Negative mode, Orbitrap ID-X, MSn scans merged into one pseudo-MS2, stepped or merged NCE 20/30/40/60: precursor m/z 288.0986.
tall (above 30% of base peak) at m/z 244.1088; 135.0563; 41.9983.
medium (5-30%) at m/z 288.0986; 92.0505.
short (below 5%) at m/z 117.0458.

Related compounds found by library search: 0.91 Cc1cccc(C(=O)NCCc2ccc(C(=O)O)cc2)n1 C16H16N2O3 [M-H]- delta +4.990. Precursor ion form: [M-H]-. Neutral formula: C14H15N3O4. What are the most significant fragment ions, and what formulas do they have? 244.1088 C13H14N3O2-; 135.0563 C7H7N2O-; 117.0458 C7H5N2-; 92.0505 C6H6N-; 41.9983 CNO-. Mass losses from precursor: CO2 (carbon dioxide) to 244.1088. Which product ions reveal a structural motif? 41.9983 = cyanate. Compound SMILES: Cc1nc(C(=O)NCc2c(C)noc2C)ccc1C(=O)O.
